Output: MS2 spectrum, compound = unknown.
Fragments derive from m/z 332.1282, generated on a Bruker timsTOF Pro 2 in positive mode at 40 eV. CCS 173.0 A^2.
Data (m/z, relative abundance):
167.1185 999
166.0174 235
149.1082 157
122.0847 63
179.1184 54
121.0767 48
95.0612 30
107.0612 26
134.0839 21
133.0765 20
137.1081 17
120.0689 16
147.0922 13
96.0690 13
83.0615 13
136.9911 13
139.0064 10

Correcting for [M+H]+, the parent compound comes out at 332.1282 - 1.0073 = 331.1209 Da.
formula_candidates=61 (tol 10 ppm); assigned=C16H18ClN5O; error=+2.8 ppm; rdbe=10
Working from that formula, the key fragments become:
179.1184 C10H15N2O+, loss of C6H4ClN3
167.1185 C9H15N2O+, loss of C7H4ClN3
166.0174 C7H5ClN3+, loss of C9H14N2O
149.1082 C9H13N2+, loss of C7H6ClN3O
122.0847 C7H10N2+, loss of C9H9ClN3O
121.0767 C7H9N2+, loss of C9H10ClN3O
95.0612 C5H7N2+, loss of C11H12ClN3O
These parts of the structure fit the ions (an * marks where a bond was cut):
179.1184 *CC1CCCOC1c1nccn1C
167.1185 *C1CCCOC1c1nccn1C
166.0174 *CNc1ccc(Cl)c(C#N)n1
95.0612 *C(*)c1nccn1C
Taken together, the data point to 3-chloro-6-({[(2R,3S)-2-(1-methyl-1H-imidazol-2-yl)oxan-3-yl]methyl}amino)pyridine-2-carbonitrile (C16H18ClN5O; Cn1ccnc1C1OCCCC1CNc1ccc(Cl)c(C#N)n1).
Other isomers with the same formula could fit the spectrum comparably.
